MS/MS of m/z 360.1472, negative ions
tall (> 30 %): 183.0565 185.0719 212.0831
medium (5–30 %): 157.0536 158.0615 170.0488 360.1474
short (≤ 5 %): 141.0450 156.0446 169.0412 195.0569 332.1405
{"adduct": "[M-H]-", "neutral_mass": "361.1539", "candidate_formulas": "C20H19N5O2 (+1.7 ppm), C13H29Cl2N3O4 (+2.7 ppm), C12H29ClN3O5P (+3.2 ppm); 65 CHNOPSFCl formulas within 10 ppm", "formula": "C20H19N5O2", "fragments": "332.1405 C20H18N3O2-, 212.0831 C12H10N3O-, 185.0719 C11H9N2O-, 183.0565 C11H7N2O-, 158.0615 C10H8NO-, 157.0536 C8H5N4-, 156.0446 C10H6NO-", "groups": "amide, lactam, nitrile, benzene ring, pyrrolidine, alkyne", "smiles": "C#CCCC1(CCC(=O)N2CC(C#N)C3(C2)C(=O)Nc2ccccc23)N=N1", "instrument": "Bruker timsTOF Pro 2", "collision_energy": "20/40/60 eV combined", "ccs": "186.2"}
